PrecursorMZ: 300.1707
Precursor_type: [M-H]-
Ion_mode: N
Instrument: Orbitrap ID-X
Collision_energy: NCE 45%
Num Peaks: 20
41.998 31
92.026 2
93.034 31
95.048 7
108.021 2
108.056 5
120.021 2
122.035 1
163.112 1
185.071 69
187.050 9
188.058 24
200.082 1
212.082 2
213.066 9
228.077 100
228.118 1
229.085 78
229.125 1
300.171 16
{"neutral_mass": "301.1790", "precursor_ion": "C17H22N3O2-", "fragments": "229.085 C12H11N3O2-; 228.077 C12H10N3O2-; 185.071 C11H9N2O-; 93.034 C6H5O-; 41.998 CNO-", "diagnostic_ions": "41.998 = cyanate", "formula": "C17H23N3O2", "rdbe": "8", "groups": "amide; benzene ring; pyrazole", "smiles": "CCCCCOc1ccc(C(=O)Nc2cc(C)nn2C)cc1"}
